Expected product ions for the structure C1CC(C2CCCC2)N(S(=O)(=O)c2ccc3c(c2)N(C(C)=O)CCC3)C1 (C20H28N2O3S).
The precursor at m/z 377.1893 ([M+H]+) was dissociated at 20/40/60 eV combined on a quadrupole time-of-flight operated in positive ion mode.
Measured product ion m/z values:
MAJOR (30-100%): [81.0700 [C6H9+] / 146.0608 [C9H8NO+] / 174.0921 [C11H12NO+] / 377.1898 [C20H29N2O3S+]]
MODERATE (5-30%): [79.0543 [C6H7+] / 117.0579 [C8H7N+] / 123.1173 [C9H15+] / 132.0814 [C9H10N+] / 222.0589 [C11H12NO2S+] / 238.0536 [C11H12NO3S+] / 255.0803 / 267.0799 [C12H15N2O3S+]]
Ion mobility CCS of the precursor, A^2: 184.1
